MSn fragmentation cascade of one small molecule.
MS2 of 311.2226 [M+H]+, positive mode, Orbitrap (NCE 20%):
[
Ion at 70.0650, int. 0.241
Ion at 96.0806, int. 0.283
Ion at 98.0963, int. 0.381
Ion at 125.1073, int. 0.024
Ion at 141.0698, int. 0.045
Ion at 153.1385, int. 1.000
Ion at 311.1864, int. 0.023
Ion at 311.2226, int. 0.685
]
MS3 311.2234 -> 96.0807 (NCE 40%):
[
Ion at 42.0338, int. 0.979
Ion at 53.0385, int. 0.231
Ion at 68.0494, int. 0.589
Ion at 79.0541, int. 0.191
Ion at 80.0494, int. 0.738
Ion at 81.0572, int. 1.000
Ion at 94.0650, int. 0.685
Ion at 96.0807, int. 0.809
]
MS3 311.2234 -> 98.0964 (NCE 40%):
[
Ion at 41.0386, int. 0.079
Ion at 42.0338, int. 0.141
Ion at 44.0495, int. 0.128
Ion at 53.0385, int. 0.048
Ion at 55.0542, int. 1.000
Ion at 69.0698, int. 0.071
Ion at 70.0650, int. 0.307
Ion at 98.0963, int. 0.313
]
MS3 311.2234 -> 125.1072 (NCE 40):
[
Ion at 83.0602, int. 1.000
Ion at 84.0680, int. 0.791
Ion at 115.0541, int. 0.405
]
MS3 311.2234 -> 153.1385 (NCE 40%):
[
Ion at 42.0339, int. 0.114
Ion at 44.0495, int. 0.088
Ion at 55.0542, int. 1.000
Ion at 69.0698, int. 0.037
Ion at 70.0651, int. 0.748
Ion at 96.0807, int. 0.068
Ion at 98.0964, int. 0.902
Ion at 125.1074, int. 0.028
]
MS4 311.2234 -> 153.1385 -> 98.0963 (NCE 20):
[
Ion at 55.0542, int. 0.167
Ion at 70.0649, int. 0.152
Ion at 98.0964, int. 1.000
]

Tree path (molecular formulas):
C19H27N4+ -(C13H17N3)-> C6H10N+
C19H27N4+ -(C13H15N3)-> C6H12N+
C19H27N4+ -(C12H14N2)-> C7H13N2+
C19H27N4+ -(C10H10N2)-> C9H17N2+ -(C3H5N)-> C6H12N+
FORMULA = C19H26N4
SMILES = c1ccc2c(c1)nc(C1CC1)n2C1CN(C2CCN(C)CC2)C1
